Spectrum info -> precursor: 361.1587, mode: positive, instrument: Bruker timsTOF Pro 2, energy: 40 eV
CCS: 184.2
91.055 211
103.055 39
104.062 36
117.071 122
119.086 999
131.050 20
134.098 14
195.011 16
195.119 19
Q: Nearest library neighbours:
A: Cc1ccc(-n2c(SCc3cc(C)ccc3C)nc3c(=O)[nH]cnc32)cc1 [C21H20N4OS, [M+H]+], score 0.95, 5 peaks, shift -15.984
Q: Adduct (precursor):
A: [M+H]+
Q: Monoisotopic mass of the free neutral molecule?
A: 360.1508
Q: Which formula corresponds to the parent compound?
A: C19H24N2O3S
Q: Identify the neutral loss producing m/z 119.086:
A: C10H14N2O3S
Q: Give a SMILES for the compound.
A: CCc1ccc(CNC(=O)CCc2ccc(S(=O)(=O)NC)cc2)cc1
